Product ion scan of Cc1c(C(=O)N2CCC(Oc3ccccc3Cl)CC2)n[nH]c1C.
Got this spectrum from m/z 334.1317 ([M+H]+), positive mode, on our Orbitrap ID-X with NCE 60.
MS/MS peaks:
(141.066 100%) | (123.055 85%) | (84.081 15%) | (67.054 4%) | (65.038 4%) | (56.049 5%) | (54.034 11%) | (42.034 4%)
